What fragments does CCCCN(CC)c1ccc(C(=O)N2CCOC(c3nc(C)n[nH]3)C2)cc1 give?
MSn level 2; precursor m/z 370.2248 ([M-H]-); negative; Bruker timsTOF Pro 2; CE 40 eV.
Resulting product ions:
质荷比,相对强度,归属
96.057,19,C4H6N3-
124.051,47,C5H6N3O-
149.082,19,C7H9N4-
176.144,100,C12H18N-
220.135,95,
298.131,28,C15H16N5O2-
326.197,13,C18H24N5O-
370.224,39,C20H28N5O2-
